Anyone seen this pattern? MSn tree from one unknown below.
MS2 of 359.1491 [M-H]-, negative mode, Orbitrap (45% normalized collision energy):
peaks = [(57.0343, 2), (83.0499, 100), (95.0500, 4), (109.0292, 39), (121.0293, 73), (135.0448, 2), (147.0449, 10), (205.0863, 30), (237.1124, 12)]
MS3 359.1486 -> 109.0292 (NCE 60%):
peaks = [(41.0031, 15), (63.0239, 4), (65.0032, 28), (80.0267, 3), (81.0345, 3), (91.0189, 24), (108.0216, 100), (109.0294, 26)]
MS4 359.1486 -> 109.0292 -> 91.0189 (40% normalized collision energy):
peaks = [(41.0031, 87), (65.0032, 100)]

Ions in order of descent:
C20H23O6- -(C14H18O4)-> C6H5O2- -(H2O)-> C6H3O-
1. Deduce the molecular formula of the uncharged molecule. C20H24O6
2. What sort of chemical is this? Diarylheptanoids / Linear diarylheptanoids
3. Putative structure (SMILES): COC(CCC(=O)CCc1ccc(O)c(O)c1)Cc1ccc(O)c(O)c1
